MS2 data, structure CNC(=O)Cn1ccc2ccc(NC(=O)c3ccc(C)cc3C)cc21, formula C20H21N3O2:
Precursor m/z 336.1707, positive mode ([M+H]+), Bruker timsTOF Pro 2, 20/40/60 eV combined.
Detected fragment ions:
{77.039|11 (C6H5+), 79.054|14, 103.055|10 (C8H7+), 105.070|62 (C8H9+), 133.065|100 (C9H9O+), 145.076|8 (C9H9N2+), 171.056|3 (C10H7N2O+), 202.098|9 (C11H12N3O+), 230.093|5 (C12H12N3O2+), 277.134|43 (C18H17N2O+), 318.160|2 (C20H20N3O+), 336.171|65 (C20H22N3O2+)}
